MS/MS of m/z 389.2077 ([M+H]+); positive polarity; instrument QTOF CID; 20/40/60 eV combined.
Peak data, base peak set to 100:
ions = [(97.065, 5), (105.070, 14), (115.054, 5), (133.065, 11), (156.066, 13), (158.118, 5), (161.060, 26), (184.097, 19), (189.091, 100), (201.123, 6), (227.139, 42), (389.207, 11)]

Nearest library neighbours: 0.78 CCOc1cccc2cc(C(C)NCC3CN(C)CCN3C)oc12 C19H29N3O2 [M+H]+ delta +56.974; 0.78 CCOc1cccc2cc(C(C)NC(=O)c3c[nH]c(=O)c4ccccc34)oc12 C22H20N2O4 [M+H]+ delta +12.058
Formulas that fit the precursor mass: C14H34ClN4O4P (-0.5 ppm), C21H28N2O5 (+1.5 ppm), C16H29ClF4N4 (-3.3 ppm); 78 CHNOPSFCl formulas within 10 ppm
Write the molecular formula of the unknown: C21H28N2O5
Anyone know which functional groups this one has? urea; benzene ring; morpholine; furan
Identify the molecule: N-[1-(7-ethoxy-1-benzofuran-2-yl)ethyl]-1,9-dioxa-4-azaspiro[5.5]undecane-4-carboxamide
Candidate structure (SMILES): CCOc1cccc2cc(C(C)NC(=O)N3CCOC4(CCOCC4)C3)oc12
